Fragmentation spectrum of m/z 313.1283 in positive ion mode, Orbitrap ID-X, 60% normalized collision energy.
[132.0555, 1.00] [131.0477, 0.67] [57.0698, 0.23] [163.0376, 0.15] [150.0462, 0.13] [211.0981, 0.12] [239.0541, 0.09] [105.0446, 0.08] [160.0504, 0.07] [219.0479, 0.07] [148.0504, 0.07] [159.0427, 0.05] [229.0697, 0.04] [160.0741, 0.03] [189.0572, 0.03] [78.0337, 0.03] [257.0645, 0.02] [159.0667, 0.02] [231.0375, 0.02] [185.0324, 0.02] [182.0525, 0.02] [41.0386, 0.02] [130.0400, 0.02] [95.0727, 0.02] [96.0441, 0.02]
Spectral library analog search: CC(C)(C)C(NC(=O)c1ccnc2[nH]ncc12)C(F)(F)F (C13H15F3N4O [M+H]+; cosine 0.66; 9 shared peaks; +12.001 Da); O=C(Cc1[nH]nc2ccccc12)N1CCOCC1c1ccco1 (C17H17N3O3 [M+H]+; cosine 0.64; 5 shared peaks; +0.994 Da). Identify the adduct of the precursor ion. [M+H]+. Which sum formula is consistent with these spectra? C14H15F3N4O. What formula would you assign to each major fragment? 211.0981 C12H11N4+; 163.0376 C7H6F3O+; 57.0698 C4H9+. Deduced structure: CC(C)(C)C(NC(=O)c1ccnc2nccnc12)C(F)(F)F.
